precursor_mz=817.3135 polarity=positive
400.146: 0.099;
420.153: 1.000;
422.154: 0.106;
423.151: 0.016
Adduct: [2M+Na]+
Formula: C19H25F2N3O2S
Rdbe: 8
Instrument: Bruker timsTOF Pro 2
Collision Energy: 60 eV
Ccs: 272.0
